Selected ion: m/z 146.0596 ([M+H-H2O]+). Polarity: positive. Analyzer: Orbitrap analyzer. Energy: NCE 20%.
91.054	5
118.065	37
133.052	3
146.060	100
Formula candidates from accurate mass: C4H10ClN5 (+2.5 ppm), C9H9NO2 (-2.7 ppm). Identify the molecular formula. C9H9NO2. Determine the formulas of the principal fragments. 133.052 C8H7NO+, 118.065 C8H8N+, 91.054 C7H7+. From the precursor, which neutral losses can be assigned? CO (carbon monoxide) to 118.065. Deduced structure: O=C(O)c1cccc2c1NCC2.
